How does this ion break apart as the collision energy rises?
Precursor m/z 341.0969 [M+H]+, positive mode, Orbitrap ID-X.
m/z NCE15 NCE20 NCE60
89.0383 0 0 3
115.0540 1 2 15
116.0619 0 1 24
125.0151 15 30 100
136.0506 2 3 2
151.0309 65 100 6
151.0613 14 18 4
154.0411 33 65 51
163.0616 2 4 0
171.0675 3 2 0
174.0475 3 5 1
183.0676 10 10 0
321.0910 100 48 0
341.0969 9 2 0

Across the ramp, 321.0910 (C15H15ClFN4O+) is the base peak at the low end and 125.0151 (C7H6Cl+) at the high end.
Annotate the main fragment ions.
321.0910 C15H15ClFN4O+; 183.0676 C7H8FN4O+; 154.0411 C6H5FN3O+; 151.0613 C6H7N4O+; 151.0309 C9H8Cl+; 125.0151 C7H6Cl+; 115.0540 C9H7+
What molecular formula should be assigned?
C15H15ClF2N4O
Please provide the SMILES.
Cn1ncc(NC(=O)N2CC(c3ccc(Cl)cc3)C2)c1C(F)F
